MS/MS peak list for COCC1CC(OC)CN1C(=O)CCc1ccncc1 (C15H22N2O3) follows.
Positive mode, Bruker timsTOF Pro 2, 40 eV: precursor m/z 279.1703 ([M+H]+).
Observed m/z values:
77.039 25 = C6H5+
80.050 22 = C5H6N+
82.066 84 = C5H8N+
106.066 1000 = C7H8N+
114.092 113 = C6H12NO+
134.061 24 = C8H8NO+
247.145 24 = C14H19N2O2+
